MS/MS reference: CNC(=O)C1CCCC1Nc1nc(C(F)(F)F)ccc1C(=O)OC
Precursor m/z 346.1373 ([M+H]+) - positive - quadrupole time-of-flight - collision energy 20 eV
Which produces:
95.0496 490 C6H7O+
126.0919 23 C7H12NO+
221.0537 20 C8H8F3N2O2+
247.0327 39
283.0692 34 C13H10F3N2O2+
287.1004 63 C13H14F3N2O2+
315.0956 999 C14H14F3N2O3+
346.1376 291 C15H19F3N3O3+
CCS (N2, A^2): 171.9
